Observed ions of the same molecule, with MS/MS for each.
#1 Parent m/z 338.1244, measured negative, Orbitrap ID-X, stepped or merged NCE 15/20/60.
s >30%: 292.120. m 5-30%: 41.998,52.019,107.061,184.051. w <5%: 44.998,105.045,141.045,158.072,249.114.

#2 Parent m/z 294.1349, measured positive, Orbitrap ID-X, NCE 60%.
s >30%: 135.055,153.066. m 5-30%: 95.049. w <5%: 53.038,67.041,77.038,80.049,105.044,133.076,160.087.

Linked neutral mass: 293.1262 from 338.1244 as [M+HCOO]-, 293.1276 from 294.1349 as [M+H]+
formula	C16H15N5O
fragments	from the [M+HCOO]- precursor, 292.120 C16H14N5O-, 184.051 C10H6N3O-, 107.061 C6H7N2-, 52.019 C3H2N-, 41.998 CNO-
smiles	O=C(Nc1cccc(-c2ccn[nH]2)c1)c1n[nH]c2c1CCC2
